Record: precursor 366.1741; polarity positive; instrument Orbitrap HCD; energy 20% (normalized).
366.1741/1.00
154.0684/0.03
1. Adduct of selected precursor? [M+H]+
2. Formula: C20H23N5S
3. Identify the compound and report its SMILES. n1cccc(-c2nc3c(c(NCc4nc(C(C)(C)C)cs4)n2)CCC3)c1
